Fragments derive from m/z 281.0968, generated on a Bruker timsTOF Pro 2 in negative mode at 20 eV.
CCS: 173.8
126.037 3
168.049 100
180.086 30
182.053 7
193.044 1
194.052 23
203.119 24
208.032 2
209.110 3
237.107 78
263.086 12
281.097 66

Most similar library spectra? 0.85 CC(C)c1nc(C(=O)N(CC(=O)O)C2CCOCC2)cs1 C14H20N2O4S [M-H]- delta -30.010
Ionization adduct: [M-H]-
Formula: C13H18N2O3S
Fragment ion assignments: 237.107 C12H17N2OS-; 194.052 C9H10N2OS-; 168.049 C8H10NOS-
Structure, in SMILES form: CC(C)c1nc(C(=O)N(CC(=O)O)CC2CC2)cs1
